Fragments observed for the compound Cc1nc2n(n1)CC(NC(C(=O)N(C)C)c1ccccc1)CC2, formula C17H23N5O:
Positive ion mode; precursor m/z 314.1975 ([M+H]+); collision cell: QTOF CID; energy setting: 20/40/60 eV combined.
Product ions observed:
strong (>30%): 314.1980 [C17H24N5O+] 241.1455 [C14H17N4+] 136.0878 [C7H10N3+] 134.0971 [C9H12N+]
medium (5-30%): 91.0543 [C7H7+]
